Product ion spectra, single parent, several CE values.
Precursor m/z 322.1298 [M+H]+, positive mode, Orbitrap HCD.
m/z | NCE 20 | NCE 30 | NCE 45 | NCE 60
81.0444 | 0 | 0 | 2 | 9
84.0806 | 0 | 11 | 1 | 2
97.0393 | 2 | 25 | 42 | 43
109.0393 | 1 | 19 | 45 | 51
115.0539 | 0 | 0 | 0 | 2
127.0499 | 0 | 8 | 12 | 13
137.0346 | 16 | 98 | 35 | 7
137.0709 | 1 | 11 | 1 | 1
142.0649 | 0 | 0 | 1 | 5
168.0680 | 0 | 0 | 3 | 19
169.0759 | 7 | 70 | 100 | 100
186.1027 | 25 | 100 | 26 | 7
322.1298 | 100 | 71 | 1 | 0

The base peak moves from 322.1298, C17H16N5O2+, at the lowest energy to 169.0759, C11H9N2+, at the highest.
Give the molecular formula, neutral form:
C17H15N5O2
Output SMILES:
O=C(Cn1ncccc1=O)NCc1cccnc1-c1cccnc1
